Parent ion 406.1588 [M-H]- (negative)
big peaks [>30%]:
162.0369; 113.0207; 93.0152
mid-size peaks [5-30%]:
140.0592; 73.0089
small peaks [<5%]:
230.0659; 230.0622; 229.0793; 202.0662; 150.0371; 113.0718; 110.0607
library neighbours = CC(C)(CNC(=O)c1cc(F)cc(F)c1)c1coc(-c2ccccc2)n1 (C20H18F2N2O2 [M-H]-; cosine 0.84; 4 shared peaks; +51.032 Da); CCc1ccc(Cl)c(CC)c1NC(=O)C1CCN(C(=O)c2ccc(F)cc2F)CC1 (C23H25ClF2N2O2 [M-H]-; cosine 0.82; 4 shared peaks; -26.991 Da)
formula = C20H23F2N3O4
fragments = 140.0592 C6H8N2O2-, 113.0718 C5H9N2O-, 113.0207 C6H3F2-, 110.0607 C6H8NO-, 73.0089 C6H-
smiles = CC(C)N1C(=O)CC(NC(=O)C2CCN(C(=O)c3ccc(F)cc3F)CC2)C1=O
instrument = Bruker timsTOF Pro 2
collision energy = 60 eV
ccs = 200.4
